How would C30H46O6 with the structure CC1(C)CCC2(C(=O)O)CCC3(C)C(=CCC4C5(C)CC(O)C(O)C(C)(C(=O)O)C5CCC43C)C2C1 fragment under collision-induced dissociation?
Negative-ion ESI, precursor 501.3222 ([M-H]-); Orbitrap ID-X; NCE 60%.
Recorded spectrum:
75.0082 61
409.2750 63 C27H37O3-
421.3110 37 C29H41O2-
425.3062 100 C28H41O3-
437.3065 77 C29H41O3-
439.3219 71 C29H43O3-
455.3160 23 C29H43O4-
483.3119 57 C30H43O5-
